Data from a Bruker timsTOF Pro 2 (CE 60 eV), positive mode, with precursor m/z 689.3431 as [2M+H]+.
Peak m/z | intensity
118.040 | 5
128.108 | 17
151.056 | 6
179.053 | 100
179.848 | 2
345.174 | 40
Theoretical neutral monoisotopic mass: 344.1671. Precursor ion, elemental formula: C36H49N8O2S2+. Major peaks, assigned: 345.174 C18H25N4OS+, 179.053 C10H11OS+, 151.056 C9H11S+. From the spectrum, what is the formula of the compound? C18H24N4OS. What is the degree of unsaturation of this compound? 9. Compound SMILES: CCSCc1ccc(C(=O)N2CCC(c3n[nH]c(C)n3)CC2)cc1.
